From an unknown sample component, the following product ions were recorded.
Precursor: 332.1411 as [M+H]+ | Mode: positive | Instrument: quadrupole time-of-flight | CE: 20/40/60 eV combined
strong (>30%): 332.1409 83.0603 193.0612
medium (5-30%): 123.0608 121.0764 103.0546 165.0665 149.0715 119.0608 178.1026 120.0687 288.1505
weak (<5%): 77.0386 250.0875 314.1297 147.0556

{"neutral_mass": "331.1332", "precursor_ion": "C17H19FN3O3+", "formula": "C17H18FN3O3", "rdbe": "10", "smiles": "Cn1ccnc1C1C(C(=O)O)CC(=O)N1CCc1ccccc1F"}
